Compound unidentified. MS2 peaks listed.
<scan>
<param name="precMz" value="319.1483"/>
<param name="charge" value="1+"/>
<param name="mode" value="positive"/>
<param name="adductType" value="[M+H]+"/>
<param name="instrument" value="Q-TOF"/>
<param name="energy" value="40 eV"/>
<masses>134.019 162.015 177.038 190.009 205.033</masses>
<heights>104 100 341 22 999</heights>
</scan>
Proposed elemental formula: C17H22N2O2S. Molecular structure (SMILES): COc1ccc2sc(C(=O)N3CCC(CN)CC3)c(C)c2c1.
